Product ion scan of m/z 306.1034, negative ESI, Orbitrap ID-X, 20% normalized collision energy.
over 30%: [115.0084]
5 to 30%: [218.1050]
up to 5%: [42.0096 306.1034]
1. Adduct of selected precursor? [M-H]-
2. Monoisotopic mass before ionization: 307.1103
3. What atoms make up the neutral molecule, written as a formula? C13H17N5O2S
4. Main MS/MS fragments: 115.0084 C2H3N4S-
5. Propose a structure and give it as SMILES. CCOc1ccc(NC(=O)C(C)Sc2nnnn2C)cc1
6. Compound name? N-(4-ethoxyphenyl)-2-[(1-methyl-1H-tetrazol-5-yl)thio]propanamide
